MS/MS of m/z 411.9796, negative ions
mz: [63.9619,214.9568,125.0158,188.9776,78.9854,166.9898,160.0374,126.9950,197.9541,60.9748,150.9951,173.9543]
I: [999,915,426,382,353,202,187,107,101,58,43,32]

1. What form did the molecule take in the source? [M+Cl]-
2. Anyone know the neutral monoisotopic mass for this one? 377.0100
3. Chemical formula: C15H11ClF3NO3S
4. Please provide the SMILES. O=C(CS(=O)(=O)c1ccc(Cl)cc1)Nc1ccc(C(F)(F)F)cc1
5. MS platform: Orbitrap ID-X
6. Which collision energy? NCE 60%
